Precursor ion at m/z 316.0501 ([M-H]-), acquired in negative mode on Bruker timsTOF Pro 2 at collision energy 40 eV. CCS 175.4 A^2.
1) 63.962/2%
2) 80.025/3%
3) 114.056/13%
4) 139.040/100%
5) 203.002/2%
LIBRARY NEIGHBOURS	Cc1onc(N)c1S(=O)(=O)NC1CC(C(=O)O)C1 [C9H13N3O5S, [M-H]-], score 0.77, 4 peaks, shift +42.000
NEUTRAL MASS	317.0569
CANDIDATE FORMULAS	C12H15NO7S (+1.4 ppm), C13H9ClFN7 (-5.7 ppm), C10H12ClF4N3O2 (+6.2 ppm); 68 CHNOPSFCl formulas within 10 ppm
FORMULA	C12H15NO7S
FRAGMENTS	139.040 C7H7O3-; 114.056 C5H8NO2-
SMILES	COC(=O)c1cc(S(=O)(=O)N2CCCC2C(=O)O)oc1C
